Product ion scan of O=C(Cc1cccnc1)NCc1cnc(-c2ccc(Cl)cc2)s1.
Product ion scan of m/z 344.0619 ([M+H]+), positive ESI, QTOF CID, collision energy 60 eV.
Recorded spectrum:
| 65.039 | 2 |
| 70.996 | 28 |
| 78.035 | 3 | (C5H4N+)
| 88.022 | 2 |
| 91.055 | 4 |
| 92.050 | 39 | (C6H6N+)
| 93.058 | 100 | (C6H7N+)
| 111.000 | 4 | (C6H4Cl+)
| 120.045 | 54 | (C7H6NO+)
| 130.065 | 3 |
| 135.056 | 10 | (C7H7N2O+)
| 137.071 | 16 | (C7H9N2O+)
| 138.011 | 55 |
| 154.972 | 41 |
| 164.027 | 24 |
| 174.038 | 11 | (C10H8NS+)
| 195.999 | 14 | (C9H7ClNS+)
| 207.999 | 51 | (C10H7ClNS+)
